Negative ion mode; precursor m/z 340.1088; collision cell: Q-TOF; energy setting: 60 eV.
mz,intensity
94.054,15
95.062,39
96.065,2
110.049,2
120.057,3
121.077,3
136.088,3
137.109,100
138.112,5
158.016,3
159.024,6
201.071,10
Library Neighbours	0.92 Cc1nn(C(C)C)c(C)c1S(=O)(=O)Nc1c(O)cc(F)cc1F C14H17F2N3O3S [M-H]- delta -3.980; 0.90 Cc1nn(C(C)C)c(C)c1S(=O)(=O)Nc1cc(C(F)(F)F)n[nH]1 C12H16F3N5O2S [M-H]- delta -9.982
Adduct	[M-H]-
Formula	C13H19N5O4S
Precursor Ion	C13H18N5O4S-
Groups	carboxylic acid, sulfonamide, pyrazole
Smiles	Cc1nn(C(C)C)c(C)c1S(=O)(=O)Nc1cnn(C)c1C(=O)O
Name	4-[3,5-dimethyl-1-(propan-2-yl)-1H-pyrazole-4-sulfonamido]-1-methyl-1H-pyrazole-5-carboxylic acid
